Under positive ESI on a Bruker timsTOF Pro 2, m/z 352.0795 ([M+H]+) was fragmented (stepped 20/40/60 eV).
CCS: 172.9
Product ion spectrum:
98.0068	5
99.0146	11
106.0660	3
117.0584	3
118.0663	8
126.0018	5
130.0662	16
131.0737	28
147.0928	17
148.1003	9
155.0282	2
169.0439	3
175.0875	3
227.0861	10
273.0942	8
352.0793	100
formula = C15H17N3O3S2
smiles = s1cncc1CC(=O)N1CCN(S(C)(=O)=O)c2ccccc2C1
name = 1-(1-methanesulfonyl-2,3,4,5-tetrahydro-1H-1,4-benzodiazepin-4-yl)-2-(1,3-thiazol-5-yl)ethan-1-one
